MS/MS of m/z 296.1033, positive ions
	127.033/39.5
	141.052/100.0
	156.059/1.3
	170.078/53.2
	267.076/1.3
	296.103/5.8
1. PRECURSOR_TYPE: [M+H]+
2. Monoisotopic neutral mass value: 295.0955
3. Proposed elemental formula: C14H15F2N3S
4. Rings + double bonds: 8
5. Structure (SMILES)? n1nc(C2CC2)sc1CNCc1c(F)cc(C)cc1F
6. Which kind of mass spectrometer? Bruker timsTOF Pro 2
7. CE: 20 eV
8. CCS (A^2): 167.6
